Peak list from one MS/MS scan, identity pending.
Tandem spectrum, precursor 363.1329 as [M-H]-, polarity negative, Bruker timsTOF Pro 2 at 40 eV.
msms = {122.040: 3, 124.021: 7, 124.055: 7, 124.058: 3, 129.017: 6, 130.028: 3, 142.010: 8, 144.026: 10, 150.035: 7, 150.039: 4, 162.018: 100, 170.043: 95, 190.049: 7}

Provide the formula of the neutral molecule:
C19H19F3N2O2
Give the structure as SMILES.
CC(C(=O)NC1CCCc2ccccc21)n1cc(C(F)(F)F)ccc1=O
